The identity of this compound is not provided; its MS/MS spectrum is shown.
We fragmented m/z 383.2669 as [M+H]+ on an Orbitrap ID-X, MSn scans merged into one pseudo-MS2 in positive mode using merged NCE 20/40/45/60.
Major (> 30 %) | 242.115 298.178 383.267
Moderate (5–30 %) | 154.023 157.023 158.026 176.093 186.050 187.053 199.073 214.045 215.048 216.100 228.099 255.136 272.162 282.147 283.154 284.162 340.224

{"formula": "C20H30N8", "name": "spastazoline", "smiles": "c1(Nc2nc(N3CCNC(C(C)C)C3)nc3[nH]ccc23)cc(C(C)(C)C)[nH]n1"}
